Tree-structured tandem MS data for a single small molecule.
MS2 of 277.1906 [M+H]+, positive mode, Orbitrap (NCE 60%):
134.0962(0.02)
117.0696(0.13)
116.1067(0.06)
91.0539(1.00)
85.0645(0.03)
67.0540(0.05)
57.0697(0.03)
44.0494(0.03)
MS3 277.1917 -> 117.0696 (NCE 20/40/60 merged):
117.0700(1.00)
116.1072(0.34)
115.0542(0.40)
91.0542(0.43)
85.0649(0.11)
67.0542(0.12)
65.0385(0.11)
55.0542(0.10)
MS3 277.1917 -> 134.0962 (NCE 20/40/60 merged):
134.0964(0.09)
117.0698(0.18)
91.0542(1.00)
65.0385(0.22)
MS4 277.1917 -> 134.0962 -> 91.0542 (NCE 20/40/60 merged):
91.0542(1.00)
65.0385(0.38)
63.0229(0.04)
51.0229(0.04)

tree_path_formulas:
C16H25N2O2+ -(C7H16N2O2)-> C9H9+
C16H25N2O2+ -(C7H13NO2)-> C9H12N+ -(C2H5N)-> C7H7+
Question: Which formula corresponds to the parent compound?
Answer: C16H24N2O2
Question: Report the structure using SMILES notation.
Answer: CN(C(=O)C(N)CCc1ccccc1)C1CCOCC1
